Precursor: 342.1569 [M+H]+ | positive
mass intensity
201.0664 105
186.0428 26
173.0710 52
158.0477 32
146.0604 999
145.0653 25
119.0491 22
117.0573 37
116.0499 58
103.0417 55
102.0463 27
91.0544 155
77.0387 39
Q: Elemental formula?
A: C17H19N5O3
Q: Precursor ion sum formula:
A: C17H20N5O3+
Q: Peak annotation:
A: 201.0664 C11H9N2O2+, 173.0710 C10H9N2O+, 158.0477 C7H4N5+, 91.0544 C7H7+, 77.0387 C6H5+
Q: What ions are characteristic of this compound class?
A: 77.0387 = phenyl
Q: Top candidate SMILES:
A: c1cc(OC)ccc1-c1cc(C(=O)N(C)Cc2nc(CC)no2)[nH]n1
Q: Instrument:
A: Bruker timsTOF Pro 2
Q: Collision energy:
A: 60 eV
Q: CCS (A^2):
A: 185.9
